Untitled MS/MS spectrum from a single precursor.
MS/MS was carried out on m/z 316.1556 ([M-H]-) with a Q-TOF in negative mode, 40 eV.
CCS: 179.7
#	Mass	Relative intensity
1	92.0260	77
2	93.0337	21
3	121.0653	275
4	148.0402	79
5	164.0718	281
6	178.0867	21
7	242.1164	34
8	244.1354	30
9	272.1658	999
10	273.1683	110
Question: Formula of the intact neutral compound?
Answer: C18H23NO4
Question: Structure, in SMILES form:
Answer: CCOc1cccc(C(=O)N2CC3CCCCC3(C(=O)O)C2)c1
